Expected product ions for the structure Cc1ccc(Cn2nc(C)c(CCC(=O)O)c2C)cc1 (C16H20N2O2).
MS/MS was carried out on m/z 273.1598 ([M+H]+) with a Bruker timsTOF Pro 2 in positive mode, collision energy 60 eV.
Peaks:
105.0704 999
103.0548 357
79.0548 412
77.0392 534
CCS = 164.4
